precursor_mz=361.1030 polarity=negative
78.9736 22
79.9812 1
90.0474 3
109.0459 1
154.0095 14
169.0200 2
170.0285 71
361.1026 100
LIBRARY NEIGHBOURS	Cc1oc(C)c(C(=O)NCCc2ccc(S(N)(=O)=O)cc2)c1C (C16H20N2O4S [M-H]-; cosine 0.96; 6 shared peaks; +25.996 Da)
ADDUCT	[M-H]-
FORMULA	C18H19FN2O3S
FRAGMENTS	170.0285 C7H8NO2S-; 78.9736 HNO2S-
GROUPS	amide, sulfonamide, benzene ring, aryl fluoride
SMILES	NS(=O)(=O)c1ccc(CC(=O)NC2CCCc3ccc(F)cc32)cc1
NAME	N-[(1R)-7-fluoro-1,2,3,4-tetrahydronaphthalen-1-yl]-2-(4-sulfamoylphenyl)acetamide
INSTRUMENT	Bruker timsTOF Pro 2
COLLISION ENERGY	20/40/60 eV combined
CCS	185.5
